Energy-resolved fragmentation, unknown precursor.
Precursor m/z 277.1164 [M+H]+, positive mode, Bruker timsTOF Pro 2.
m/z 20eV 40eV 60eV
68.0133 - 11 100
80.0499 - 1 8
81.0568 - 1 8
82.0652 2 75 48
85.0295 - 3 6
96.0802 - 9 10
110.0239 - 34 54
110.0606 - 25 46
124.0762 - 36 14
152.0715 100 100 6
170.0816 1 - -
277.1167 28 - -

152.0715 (C8H10NO2+) rules the low-energy spectrum, and 68.0133 (C3H2NO+) rules the high-energy one.
Question: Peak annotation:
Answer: 152.0715 C8H10NO2+, 124.0762 C7H10NO+, 110.0606 C6H8NO+, 110.0239 C5H4NO2+, 96.0802 C6H10N+, 82.0652 C5H8N+, 68.0133 C3H2NO+
Question: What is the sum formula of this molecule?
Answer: C12H15F3N2O2
Question: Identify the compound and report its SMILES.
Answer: N1(C(=O)c2nc(C(C)C)oc2C)CC(C(F)(F)F)C1
